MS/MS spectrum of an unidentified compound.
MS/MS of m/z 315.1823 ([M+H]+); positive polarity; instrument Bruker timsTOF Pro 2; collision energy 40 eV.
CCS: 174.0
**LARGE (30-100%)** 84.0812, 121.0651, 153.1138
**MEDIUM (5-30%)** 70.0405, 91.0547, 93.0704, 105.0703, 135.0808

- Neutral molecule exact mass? 314.1743
- Write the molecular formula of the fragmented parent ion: C17H23N4O2+
- Which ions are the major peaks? 153.1138 C7H13N4+; 135.0808 C9H11O+; 121.0651 C8H9O+; 105.0703 C8H9+; 93.0704 C7H9+; 91.0547 C7H7+; 84.0812 C5H10N+; 70.0405 C2H4N3+
- Give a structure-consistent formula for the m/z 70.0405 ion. C2H4N3+
- Seeing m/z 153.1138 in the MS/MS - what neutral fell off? C10H10O2
- Diagnostic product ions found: 91.0547 = benzyl/tropylium; 84.0812 = tetrahydropyridinium (piperidine type)
- Molecular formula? C17H22N4O2
- Double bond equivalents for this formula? 9
- Please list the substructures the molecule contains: amide; methoxy; benzene ring; piperidine
- Give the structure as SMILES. COc1ccccc1CCC(=O)N1CCCCC1c1nc[nH]n1
